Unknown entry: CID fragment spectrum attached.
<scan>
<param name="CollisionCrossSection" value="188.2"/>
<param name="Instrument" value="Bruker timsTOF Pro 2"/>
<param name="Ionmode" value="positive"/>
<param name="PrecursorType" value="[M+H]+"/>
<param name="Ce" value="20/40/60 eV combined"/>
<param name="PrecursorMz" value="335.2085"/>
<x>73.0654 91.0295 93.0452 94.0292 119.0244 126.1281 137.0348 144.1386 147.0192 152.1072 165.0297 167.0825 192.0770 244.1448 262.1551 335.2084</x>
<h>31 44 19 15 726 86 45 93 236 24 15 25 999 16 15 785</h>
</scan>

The [M+H]+ assignment implies a neutral mass of 335.2085 - 1.0073 = 334.2012 Da.
The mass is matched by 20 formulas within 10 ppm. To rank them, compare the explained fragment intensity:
C17H26N4O3 +2.2 ppm, 98%
C22H26N2O -9.8 ppm, 42%
C11H27N8O2P +5.3 ppm, 12%
C10H26N10OS +0.1 ppm, 11%
C10H23FN10O2 +6.8 ppm, 11%
Alternative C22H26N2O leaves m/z 192.0770 unexplained; C17H26N4O3 annotates it as C9H10N3O2+.
Fragment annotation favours C17H26N4O3, with a +2.2 ppm error and RDBE of 7.
Fragment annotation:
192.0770 C9H10N3O2+, loss of C8H17NO
147.0192 C7H3N2O2+, loss of C10H24N2O
144.1386 C8H18NO+, loss of C9H9N3O2
126.1281 C8H16N+, loss of C9H11N3O3
119.0244 C6H3N2O+, loss of C11H24N2O2
Likely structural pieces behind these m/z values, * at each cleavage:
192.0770 *C(=O)Nc1ccnc(C(=O)N(C)C)c1
147.0192 *C(=O)Nc1ccnc(C(*)=O)c1
144.1386 *N1CC(C)(C)OC(C)(C)C1
Our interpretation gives N-[2-(dimethylcarbamoyl)pyridin-4-yl]-2,2,6,6-tetramethylmorpholine-4-carboxamide (C17H26N4O3): CN(C)C(=O)c1cc(NC(=O)N2CC(C)(C)OC(C)(C)C2)ccn1
